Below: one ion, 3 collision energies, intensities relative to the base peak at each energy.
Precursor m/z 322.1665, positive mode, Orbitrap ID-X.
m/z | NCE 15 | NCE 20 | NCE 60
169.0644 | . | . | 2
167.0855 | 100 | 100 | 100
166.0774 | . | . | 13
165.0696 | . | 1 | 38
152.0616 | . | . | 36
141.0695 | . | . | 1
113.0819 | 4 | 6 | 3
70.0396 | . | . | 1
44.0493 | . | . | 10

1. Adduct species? [M+H]+
2. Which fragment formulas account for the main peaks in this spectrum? 167.0855 C13H11+; 166.0774 C13H10+; 165.0696 C13H9+; 44.0493 C2H6N+
3. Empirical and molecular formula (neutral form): C18H19N5O
4. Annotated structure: O=C(NCCn1nccn1)NC(c1ccccc1)c1ccccc1
